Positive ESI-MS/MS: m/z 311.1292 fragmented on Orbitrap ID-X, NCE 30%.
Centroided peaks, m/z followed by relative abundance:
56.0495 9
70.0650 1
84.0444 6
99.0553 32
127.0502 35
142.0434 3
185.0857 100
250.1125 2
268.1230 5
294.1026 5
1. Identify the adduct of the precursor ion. [M+H]+
2. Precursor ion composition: C12H19N6O2S+
3. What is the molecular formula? C12H18N6O2S
4. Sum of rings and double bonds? 7
5. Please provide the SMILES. n1sc(N2CCN(C(=O)C3(NC(N)=O)CC3)CC2)nc1C
